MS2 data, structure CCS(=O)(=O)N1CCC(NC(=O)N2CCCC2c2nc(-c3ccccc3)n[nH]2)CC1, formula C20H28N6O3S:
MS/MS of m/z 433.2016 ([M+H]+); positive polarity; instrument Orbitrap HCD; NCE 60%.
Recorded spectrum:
m_z:70.0648, i:65.9
m_z:84.0805, i:2.3
m_z:95.0600, i:2.8
m_z:104.0492, i:3.2
m_z:146.0710, i:100.0
m_z:185.0945, i:2.0
m_z:196.0867, i:3.8
m_z:198.1023, i:30.5
m_z:241.1083, i:4.0
